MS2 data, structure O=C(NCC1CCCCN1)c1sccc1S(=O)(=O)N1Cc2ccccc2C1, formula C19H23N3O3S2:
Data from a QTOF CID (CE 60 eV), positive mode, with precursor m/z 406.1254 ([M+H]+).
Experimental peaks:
	mz 79.0554 intensity 141
	mz 81.0713 intensity 192
	mz 84.0822 intensity 111
	mz 86.9910 intensity 102
	mz 96.0819 intensity 42
	mz 98.0976 intensity 646
	mz 102.9680 intensity 45
	mz 110.9910 intensity 211
	mz 117.0582 intensity 98
	mz 118.0660 intensity 360
	mz 125.9779 intensity 60
	mz 126.9856 intensity 40
	mz 146.9575 intensity 47
	mz 151.0334 intensity 42
	mz 174.9528 intensity 999
	mz 201.9634 intensity 42
	mz 207.0966 intensity 68
	mz 208.0797 intensity 80
	mz 269.0421 intensity 53
	mz 287.0525 intensity 214
